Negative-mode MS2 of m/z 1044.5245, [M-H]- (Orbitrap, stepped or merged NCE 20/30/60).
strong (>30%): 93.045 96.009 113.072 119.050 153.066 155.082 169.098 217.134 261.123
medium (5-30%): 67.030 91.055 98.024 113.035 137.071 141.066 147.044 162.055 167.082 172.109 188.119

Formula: C50H71N13O12. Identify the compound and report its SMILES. CCC(C)C(NC(=O)C(Cc1ccc(O)cc1)NC(=O)C(NC(=O)C(CCCN=C(N)N)NC(=O)C(N)CC(=O)O)C(C)C)C(=O)NC(Cc1cnc[nH]1)C(=O)N1CCCC1C(=O)NC(Cc1ccccc1)C(=O)O. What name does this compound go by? Angiotensin ii.
